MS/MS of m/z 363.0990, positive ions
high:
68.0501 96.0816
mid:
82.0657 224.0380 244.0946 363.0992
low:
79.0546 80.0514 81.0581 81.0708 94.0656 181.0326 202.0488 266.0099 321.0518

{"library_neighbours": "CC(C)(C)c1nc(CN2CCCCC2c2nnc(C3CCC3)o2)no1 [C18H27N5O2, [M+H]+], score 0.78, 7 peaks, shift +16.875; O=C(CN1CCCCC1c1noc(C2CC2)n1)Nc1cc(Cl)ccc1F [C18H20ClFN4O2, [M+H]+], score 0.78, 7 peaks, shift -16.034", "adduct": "[M+H]+", "formula": "C15H17F3N2O3S", "rdbe": "7", "smiles": "C=CCN(C1CC1)S(=O)(=O)c1ccc(C(=O)NCC(F)(F)F)cc1", "instrument": "Bruker timsTOF Pro 2", "collision_energy": "20 eV", "ccs": "180.4"}
